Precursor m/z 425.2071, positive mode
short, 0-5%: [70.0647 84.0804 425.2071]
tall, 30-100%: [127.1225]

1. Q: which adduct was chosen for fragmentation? [M+H]+
2. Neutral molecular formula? C24H28N2O5
3. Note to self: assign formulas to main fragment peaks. 127.1225 C7H15N2+
4. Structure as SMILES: COc1ccc(-c2coc3cc(OCCN4CCN(C)CC4)ccc3c2=O)cc1OC
5. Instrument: Orbitrap ID-X
6. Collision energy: NCE 30
